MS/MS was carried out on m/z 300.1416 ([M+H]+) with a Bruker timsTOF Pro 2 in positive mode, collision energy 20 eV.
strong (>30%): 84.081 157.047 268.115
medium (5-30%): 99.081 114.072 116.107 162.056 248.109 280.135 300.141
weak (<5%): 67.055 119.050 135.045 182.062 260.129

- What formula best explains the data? C15H19F2NO3
- Top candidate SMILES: COCC1CCC1NC(=O)Cc1ccccc1OC(F)F
